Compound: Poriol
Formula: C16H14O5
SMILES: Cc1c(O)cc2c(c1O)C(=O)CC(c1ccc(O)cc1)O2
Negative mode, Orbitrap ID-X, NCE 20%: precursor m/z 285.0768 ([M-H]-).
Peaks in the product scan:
Ion m/z: 119.050 165.018 191.034 285.076
Height: 0.03 0.19 0.03 1.00
label: [C8H7O-] [C8H5O4-] [C10H7O4-] [C16H13O5-]
